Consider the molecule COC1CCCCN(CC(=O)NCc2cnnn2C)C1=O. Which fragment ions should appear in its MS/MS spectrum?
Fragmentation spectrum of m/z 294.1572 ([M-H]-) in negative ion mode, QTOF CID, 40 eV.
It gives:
-----
82.0413 : 0.25
83.0618 : 0.06
124.0762 : 0.12
142.0869 : 1.00
168.0889 : 0.55
250.1198 : 0.43
262.1308 : 0.06
294.1581 : 0.20
-----
CCS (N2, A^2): 171.5
